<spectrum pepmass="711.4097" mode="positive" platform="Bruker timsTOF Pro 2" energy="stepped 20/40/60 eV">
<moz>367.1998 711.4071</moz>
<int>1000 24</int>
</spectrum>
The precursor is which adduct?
[2M+Na]+
Molecular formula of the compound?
C20H28N2O3
Formula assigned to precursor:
C40H56N4NaO6+
Fragment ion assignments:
367.1998 C20H28N2NaO3+
